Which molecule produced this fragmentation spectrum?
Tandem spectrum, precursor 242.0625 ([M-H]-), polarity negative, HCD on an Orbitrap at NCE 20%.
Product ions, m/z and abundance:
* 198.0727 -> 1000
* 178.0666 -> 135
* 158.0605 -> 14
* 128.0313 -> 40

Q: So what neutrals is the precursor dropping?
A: CO2 (carbon dioxide) to 198.0727
Q: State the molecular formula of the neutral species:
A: C11H11F2NO3
Q: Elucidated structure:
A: CC(C)C(=O)Nc1cc(C(=O)O)c(F)cc1F
